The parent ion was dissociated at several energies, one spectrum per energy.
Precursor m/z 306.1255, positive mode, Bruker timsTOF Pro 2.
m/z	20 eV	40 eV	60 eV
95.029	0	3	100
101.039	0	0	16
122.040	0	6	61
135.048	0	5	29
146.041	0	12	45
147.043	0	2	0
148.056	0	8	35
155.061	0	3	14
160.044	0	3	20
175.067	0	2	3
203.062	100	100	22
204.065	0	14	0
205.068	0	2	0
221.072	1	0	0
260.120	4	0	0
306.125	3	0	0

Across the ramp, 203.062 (C11H8FN2O+) is the base peak at the low end and 95.029 (C6H4F+) at the high end.
Which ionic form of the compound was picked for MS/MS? [M+H]+
Suggest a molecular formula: C15H16FN3O3
Please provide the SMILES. Cc1cn(-c2ccc(F)cc2)nc1C(=O)N(C)C(C)C(=O)O
